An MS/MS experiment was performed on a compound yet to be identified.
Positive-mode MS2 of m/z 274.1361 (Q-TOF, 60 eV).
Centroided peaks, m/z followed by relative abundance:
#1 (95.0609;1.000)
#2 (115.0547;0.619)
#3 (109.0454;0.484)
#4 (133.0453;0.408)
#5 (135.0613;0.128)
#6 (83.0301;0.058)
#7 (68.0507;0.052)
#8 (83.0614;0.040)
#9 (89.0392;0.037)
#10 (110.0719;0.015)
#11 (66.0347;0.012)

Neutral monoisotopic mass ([M+H]+): 274.1361 - 1.0073 = 273.1288 Da
Of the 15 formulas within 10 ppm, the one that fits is C15H16FN3O (+4.0 ppm, RDBE 9).
Consistent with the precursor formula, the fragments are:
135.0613 C9H8F+, loss of C6H9N3O
133.0453 C9H6F+, loss of C6H11N3O
115.0547 C9H7+, loss of C6H10FN3O
109.0454 C7H6F+, loss of C8H11N3O; fluorobenzyl
95.0609 C5H7N2+, loss of C10H10FNO
Substructures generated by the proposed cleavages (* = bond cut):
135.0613 *C1(c2ccc(F)cc2)CC1
133.0453 *C1(c2ccc(F)cc2)CC1
115.0547 *c1ccc(C2(*)CC2)cc1
95.0609 *Cc1cnn(C)c1
Pretty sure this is 1-(4-fluorophenyl)-N-[(1-methyl-1H-pyrazol-4-yl)methyl]cyclopropane-1-carboxamide, C15H16FN3O, SMILES Cn1cc(CNC(=O)C2(c3ccc(F)cc3)CC2)cn1.
